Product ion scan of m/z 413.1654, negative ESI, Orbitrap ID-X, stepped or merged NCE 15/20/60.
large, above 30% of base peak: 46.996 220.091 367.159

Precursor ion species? [M+HCOO]-. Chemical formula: C20H24N4OS. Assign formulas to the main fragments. 367.159 C20H23N4OS-; 220.091 C11H14N3S-; 46.996 CH3S-. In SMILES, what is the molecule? CSCCC(NC(=O)NCCc1ccccc1)c1nc2ccccc2[nH]1.
